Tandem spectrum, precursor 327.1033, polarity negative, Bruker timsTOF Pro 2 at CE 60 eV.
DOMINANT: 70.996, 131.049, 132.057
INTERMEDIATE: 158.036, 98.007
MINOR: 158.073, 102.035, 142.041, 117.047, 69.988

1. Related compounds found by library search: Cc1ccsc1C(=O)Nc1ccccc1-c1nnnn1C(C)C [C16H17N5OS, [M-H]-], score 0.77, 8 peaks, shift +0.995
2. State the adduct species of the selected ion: [M-H]-
3. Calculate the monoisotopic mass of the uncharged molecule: 328.1106
4. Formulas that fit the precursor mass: C15H16N6OS (-0.2 ppm), C13H25ClO5S (-1.7 ppm), C13H26FO2PS2 (+3.0 ppm), C13H22ClFO6 (+5.1 ppm), C9H21ClN6O3S (+6.5 ppm); 66 CHNOPSFCl formulas within 10 ppm
5. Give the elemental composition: C15H16N6OS
6. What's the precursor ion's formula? C15H15N6OS-
7. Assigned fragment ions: 158.073 C9H8N3-; 102.035 C7H4N-; 98.007 C4H4NS-
8. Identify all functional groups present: amide; benzene ring; thiazole
9. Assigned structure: C(C)(C)n1nnnc1-c1ccccc1NC(=O)c1scnc1C
